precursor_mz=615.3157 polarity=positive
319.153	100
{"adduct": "[2M+Na]+", "neutral_mass": "296.1637", "formula": "C17H20N4O", "instrument": "Bruker timsTOF Pro 2", "collision_energy": "40 eV", "ccs": "235.9"}
